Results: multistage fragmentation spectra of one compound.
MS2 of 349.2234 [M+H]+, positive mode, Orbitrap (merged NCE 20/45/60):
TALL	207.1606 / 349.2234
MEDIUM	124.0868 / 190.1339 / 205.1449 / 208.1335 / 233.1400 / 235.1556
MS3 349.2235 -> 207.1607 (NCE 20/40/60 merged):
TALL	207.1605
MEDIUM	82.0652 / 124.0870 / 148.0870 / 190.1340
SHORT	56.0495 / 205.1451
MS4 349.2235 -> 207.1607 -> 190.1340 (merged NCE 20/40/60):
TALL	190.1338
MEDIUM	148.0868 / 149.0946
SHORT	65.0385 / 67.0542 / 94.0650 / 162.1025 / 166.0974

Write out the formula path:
C18H29N4O3+ -(C7H10O3)-> C11H19N4+ -(H3N)-> C11H16N3+
{"formula": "C18H28N4O3", "smiles": "O=C(C(O)C1CCOCC1)N1CCC(c2nnc3n2CCCC3)CC1"}
